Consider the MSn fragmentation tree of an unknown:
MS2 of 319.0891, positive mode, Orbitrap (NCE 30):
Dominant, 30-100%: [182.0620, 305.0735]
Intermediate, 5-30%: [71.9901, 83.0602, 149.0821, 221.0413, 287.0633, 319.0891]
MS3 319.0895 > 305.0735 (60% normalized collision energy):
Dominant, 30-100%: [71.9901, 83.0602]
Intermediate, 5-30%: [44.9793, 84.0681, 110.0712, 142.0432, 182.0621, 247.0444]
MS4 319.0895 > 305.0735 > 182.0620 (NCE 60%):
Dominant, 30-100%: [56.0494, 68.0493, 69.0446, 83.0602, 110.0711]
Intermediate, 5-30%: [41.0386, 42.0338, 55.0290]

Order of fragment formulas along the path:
C11H19N4O3S2+ -(CH2)-> C10H17N4O3S2+ -(C3H7O3S)-> C7H10N4S+
Adduct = [M+H]+
Formula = C11H18N4O3S2
Smiles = COCc1nsc(N2CCN(S(=O)(=O)C3CC3)CC2)n1
